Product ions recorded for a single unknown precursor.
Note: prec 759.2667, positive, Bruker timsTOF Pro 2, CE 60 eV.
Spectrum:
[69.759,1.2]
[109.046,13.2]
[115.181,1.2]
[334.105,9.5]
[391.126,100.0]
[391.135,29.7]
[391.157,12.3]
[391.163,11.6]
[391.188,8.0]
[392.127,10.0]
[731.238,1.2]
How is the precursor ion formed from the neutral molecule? [2M+Na]+
What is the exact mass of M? 368.1372
Precursor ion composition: C40H40N4NaO10+
Exercise: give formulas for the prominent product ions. 391.126 C20H20N2NaO5+
Propose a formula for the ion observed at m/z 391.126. C20H20N2NaO5+
Which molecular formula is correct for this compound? C20H20N2O5
How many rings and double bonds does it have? 12
Moieties: carboxylic acid, amide, benzene ring
Report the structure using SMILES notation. O=C(O)CNC(=O)Cc1ccc(NC(=O)C2OCCc3ccccc32)cc1
